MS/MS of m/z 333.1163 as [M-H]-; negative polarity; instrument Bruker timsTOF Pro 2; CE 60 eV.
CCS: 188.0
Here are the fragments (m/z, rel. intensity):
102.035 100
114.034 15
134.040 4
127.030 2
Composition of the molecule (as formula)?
C19H15FN4O
Proposed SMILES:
N#Cc1ccc(C(=O)NCCc2ccn(-c3ccc(F)cc3)n2)cc1
